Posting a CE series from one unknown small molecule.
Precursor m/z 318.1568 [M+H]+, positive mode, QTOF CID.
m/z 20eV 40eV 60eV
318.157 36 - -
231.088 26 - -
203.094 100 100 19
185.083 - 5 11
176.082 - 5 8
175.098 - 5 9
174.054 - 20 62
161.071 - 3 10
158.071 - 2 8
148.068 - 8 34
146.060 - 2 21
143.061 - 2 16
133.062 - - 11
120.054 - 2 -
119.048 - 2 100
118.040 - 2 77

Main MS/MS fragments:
231.088 C11H11N4O2+, 203.094 C10H11N4O+, 185.083 C10H9N4+, 161.071 C9H9N2O+, 118.040 C6H4N3+
What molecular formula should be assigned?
C15H19N5O3
Structure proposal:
CCC(NC(=O)c1ccc2nncn2c1)C(=O)N1CCOCC1
